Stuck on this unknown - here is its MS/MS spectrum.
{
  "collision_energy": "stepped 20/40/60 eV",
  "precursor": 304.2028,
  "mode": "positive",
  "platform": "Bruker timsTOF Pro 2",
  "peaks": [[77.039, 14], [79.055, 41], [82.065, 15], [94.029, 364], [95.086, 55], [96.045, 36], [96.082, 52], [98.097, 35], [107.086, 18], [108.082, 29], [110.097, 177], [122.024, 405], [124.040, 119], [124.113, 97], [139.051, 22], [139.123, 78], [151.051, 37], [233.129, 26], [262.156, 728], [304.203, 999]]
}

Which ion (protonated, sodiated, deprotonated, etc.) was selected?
[M+H]+
Monoisotopic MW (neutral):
303.1947
What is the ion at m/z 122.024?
C6H4NO2+
Which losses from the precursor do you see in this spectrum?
C3H6 (propene) to 262.156
What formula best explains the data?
C17H25N3O2
rdbe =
7
Compound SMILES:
CC(C)Oc1cncc(C(=O)N2CCC3(CCCNC3)C2)c1
